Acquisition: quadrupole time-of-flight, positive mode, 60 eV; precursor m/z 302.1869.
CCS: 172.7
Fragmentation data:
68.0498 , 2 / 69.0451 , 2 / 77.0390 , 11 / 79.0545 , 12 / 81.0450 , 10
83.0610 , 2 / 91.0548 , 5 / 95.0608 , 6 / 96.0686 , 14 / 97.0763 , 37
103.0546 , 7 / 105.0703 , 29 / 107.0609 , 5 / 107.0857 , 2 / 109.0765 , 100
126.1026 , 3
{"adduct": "[M+H]+", "formula": "C17H23N3O2", "smiles": "c1(OCCC(=O)NCCc2nccn2C)ccc(C)c(C)c1"}
